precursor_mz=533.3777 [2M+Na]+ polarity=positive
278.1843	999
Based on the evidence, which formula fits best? C13H25N3O2
Which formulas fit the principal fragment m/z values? 278.1843 C13H25N3NaO2+
MS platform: Bruker timsTOF Pro 2
Which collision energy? 40 eV
CCS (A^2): 241.8
